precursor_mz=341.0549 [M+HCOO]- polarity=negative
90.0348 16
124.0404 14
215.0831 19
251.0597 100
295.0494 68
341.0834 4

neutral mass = 296.0564
formula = C13H13ClN2O4
fragments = 295.0494 C13H12ClN2O4-; 251.0597 C12H12ClN2O2-; 215.0831 C12H11N2O2-; 124.0404 C6H6NO2-; 90.0348 C6H4N-
rdbe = 8
smiles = O=C(CNC(=O)C1CC1)Nc1ccc(Cl)c(C(=O)O)c1
instrument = Orbitrap ID-X
collision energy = stepped or merged NCE 15/20/60
